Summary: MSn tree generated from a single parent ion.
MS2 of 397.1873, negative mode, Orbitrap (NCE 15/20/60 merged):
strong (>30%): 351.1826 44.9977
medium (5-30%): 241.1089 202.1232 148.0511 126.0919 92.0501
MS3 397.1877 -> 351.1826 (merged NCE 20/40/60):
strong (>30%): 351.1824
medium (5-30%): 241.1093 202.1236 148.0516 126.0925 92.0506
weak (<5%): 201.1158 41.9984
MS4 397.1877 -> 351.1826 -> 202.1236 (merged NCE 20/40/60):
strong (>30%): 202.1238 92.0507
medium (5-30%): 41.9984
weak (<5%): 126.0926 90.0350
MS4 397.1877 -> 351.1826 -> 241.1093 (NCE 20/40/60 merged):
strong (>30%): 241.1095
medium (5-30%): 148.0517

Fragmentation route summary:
C21H25N4O4- -(CH2O2)-> C20H23N4O2- -(C7H7N3O)-> C13H16NO-
C21H25N4O4- -(CH2O2)-> C20H23N4O2- -(C7H10O)-> C13H13N4O-
Adduct: [M+HCOO]-
Formula: C20H24N4O2
Smiles: O=C(Nc1cc2n(n1)CCC2)c1cccc(NC(=O)C2CCCCC2)c1
Name: 3-cyclohexaneamido-N-{4H,5H,6H-pyrrolo[1,2-b]pyrazol-2-yl}benzamide
